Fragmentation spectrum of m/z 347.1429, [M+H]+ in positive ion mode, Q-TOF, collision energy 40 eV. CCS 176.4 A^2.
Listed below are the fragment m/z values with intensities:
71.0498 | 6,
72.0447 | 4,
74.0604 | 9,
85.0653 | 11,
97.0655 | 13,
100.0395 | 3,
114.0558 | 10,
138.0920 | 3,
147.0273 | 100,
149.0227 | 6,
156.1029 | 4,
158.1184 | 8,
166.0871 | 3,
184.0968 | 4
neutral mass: 346.1351
precursor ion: C18H23N2O3S+
fragments: 147.0273 C9H7S+, 114.0558 C5H8NO2+, 97.0655 C6H9O+, 85.0653 C5H9O+, 74.0604 C3H8NO+
formula: C18H22N2O3S
rdbe: 9
groups: urea, benzene ring, morpholine, thiophene
smiles: O1CCCC1C1CN(C(=O)NCc2csc3ccccc23)CCO1
